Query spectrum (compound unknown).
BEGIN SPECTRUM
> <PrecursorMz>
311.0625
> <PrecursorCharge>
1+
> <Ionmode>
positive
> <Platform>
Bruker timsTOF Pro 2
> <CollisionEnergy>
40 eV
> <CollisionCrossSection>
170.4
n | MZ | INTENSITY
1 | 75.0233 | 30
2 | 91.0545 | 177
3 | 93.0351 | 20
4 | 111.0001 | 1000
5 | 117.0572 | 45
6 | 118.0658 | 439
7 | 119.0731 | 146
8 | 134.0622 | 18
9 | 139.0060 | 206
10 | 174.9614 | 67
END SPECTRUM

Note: [M+H]+ assumed; M = 311.0625 - 1.0073 = 310.0552 Da.
Formula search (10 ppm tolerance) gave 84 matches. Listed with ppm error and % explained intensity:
C8H10F3N6O2P -0.9 ppm, 100%
C12H14N4O2S2 -1.9 ppm, 100%
C14H15ClN2O2S +3.1 ppm, 100%
C11H14Cl2F2N4 -3.7 ppm, 100%
Explained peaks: C14H15ClN2O2S ties C12H14N4O2S2. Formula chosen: C14H15ClN2O2S (+3.1 ppm, RDBE 8).
Peak-by-peak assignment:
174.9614 C6H4ClO2S+, loss of C8H12N2
119.0731 C8H9N+, loss of C6H7ClNO2S
118.0658 C8H8N+, loss of C6H8ClNO2S
117.0572 C8H7N+, loss of C6H9ClNO2S
111.0001 C6H4Cl+, loss of C8H12N2O2S
91.0545 C7H7+, loss of C7H9ClN2O2S; benzyl/tropylium
75.0233 C6H3+, loss of C8H13ClN2O2S
Fragment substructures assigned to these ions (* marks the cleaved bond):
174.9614 *S(=O)(=O)c1ccccc1Cl
119.0731 *CC(N)c1ccccc1
118.0658 *CC(N)c1ccccc1
117.0572 *NCC(*)c1ccccc1
Pretty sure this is N-(2-amino-2-phenylethyl)-2-chlorobenzene-1-sulfonamide, C14H15ClN2O2S, SMILES NC(CNS(=O)(=O)c1ccccc1Cl)c1ccccc1.
